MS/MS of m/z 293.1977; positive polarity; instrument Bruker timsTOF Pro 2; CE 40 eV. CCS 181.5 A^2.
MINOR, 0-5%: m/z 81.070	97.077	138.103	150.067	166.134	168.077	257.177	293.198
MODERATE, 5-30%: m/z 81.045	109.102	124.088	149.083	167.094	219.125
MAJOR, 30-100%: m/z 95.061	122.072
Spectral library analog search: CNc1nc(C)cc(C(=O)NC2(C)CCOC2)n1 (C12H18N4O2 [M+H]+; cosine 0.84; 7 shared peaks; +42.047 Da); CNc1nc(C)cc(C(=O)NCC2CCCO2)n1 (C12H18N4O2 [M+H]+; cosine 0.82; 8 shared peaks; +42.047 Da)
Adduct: [M+H]+
Formula: C15H24N4O2
Annotated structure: CNc1nc(C)cc(C(=O)NC2CC(C)(C)OC2(C)C)n1
